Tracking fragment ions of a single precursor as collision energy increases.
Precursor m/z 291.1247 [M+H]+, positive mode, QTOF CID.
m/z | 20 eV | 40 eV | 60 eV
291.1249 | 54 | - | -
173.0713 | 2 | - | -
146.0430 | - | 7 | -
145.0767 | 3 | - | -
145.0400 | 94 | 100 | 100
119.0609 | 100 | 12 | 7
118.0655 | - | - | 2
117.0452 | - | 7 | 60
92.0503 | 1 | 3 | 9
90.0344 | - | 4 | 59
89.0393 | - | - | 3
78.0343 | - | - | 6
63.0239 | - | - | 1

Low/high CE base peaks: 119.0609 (C7H7N2+) / 145.0400 (C8H5N2O+).
fragments	145.0400 C8H5N2O+; 119.0609 C7H7N2+; 117.0452 C7H5N2+
formula	C17H14N4O
smiles	Cn1ccc2ccc(NC(=O)c3cnn4ccccc34)cc21
